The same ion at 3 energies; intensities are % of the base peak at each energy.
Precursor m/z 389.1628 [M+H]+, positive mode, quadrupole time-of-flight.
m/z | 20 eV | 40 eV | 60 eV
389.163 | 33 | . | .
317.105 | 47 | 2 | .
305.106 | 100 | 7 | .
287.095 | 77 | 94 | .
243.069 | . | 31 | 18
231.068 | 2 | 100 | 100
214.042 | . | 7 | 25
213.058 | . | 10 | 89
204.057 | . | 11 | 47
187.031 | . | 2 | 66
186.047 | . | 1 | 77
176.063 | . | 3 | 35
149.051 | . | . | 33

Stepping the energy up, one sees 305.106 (C14H14FN4O3+) lose its lead to 231.068 (C11H8FN4O+).
fragments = 317.105 C15H14FN4O3+; 305.106 C14H14FN4O3+; 287.095 C14H12FN4O2+; 243.069 C12H8FN4O+; 231.068 C11H8FN4O+; 214.042 C11H5FN3O+; 213.058 C11H6FN4+
formula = C19H21FN4O4
smiles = O=c1c2cnn(-c3ccc(F)cc3)c2ncn1CC(O)COC1CCOCC1
